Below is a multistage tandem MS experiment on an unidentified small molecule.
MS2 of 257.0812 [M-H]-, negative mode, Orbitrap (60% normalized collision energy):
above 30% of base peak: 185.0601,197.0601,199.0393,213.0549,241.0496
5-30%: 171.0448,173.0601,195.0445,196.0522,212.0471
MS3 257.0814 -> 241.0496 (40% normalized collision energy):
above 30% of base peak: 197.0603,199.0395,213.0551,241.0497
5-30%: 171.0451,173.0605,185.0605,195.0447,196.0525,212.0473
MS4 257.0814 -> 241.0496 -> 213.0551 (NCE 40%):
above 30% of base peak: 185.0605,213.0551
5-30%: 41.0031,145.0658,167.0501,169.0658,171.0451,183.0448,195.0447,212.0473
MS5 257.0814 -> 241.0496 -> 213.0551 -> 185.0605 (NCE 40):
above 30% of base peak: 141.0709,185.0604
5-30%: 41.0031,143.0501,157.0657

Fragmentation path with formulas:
C15H13O4- -(CH4)-> C14H9O4- -(CO)-> C13H9O3- -(CO)-> C12H9O2-
{"formula": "C15H14O4", "smiles": "c1(C=Cc2ccc(O)c(OC)c2)cc(O)cc(O)c1", "name": "Isorhapontigenin"}
